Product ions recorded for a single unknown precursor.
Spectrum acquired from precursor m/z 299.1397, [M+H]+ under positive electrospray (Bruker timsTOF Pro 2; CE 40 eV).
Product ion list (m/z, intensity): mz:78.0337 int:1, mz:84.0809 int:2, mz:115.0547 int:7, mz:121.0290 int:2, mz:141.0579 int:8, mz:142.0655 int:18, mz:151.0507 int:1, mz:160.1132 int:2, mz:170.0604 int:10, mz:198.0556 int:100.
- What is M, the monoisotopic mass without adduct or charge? 298.1317
- Precursor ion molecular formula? C17H19N2O3+
- What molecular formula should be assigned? C17H18N2O3
- double_bond_equivalents: 10
- Which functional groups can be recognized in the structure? amide; alcohol; benzene ring; pyridine; pyrrolidine
- Give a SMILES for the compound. O=C(c1ccc(Oc2cccnc2)cc1)N1CCCC1CO
- Can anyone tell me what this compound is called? [(2S)-1-[4-(pyridin-3-yloxy)benzoyl]pyrrolidin-2-yl]methanol
